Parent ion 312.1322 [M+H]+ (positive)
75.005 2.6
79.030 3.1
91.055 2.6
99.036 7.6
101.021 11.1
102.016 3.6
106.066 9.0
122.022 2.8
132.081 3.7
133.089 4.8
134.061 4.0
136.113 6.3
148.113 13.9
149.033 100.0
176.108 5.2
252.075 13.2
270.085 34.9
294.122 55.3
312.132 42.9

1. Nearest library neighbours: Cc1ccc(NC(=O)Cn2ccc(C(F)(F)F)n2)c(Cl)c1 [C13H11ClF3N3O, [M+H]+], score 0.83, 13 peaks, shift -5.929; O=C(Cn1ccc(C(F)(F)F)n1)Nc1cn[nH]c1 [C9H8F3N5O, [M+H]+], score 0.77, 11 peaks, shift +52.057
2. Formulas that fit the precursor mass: C15H16F3N3O (+1.2 ppm), C11H23FN3O2PS (+5.3 ppm), C17H17N3O3 (-6.6 ppm); 36 CHNOPSFCl formulas within 10 ppm
3. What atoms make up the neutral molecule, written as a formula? C15H16F3N3O
4. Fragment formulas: 294.122 C15H15F3N3+, 270.085 C12H11F3N3O+, 252.075 C12H9F3N3+, 176.108 C11H14NO+, 149.033 C5H4F3N2+, 134.061 C8H8NO+, 133.089 C9H11N+, 99.036 C4H4FN2+
5. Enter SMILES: CC(C)c1cccc(NC(=O)Cn2ccc(C(F)(F)F)n2)c1
6. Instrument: Bruker timsTOF Pro 2
7. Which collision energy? 20/40/60 eV combined
8. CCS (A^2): 174.0
